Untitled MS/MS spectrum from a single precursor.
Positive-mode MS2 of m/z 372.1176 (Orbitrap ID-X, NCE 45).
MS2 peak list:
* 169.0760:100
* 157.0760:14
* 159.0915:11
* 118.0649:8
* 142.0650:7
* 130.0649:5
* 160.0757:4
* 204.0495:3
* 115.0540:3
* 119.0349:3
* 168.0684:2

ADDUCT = [M+H]+
FORMULA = C17H12F3N7
SMILES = c12c(cnn1-c1ccccc1)CN(c1nc(C(F)(F)F)nc3nc[nH]c13)C2
